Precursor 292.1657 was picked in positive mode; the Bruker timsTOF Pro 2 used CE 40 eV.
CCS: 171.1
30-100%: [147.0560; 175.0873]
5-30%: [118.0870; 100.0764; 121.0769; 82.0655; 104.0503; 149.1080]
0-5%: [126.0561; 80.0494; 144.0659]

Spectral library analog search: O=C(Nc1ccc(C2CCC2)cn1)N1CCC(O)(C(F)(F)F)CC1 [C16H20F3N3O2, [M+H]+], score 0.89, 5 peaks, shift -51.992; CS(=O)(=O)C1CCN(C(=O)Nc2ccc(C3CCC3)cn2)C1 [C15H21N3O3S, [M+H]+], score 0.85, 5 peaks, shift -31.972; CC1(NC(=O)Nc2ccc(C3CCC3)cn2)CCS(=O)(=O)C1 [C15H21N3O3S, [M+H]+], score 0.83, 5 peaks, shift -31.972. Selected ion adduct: [M+H]+. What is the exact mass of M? 291.1583. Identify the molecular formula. C15H21N3O3. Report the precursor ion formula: C15H22N3O3+. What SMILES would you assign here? O=C(Nc1ccc(C2CCC2)cn1)N1CC(O)CC1CO.
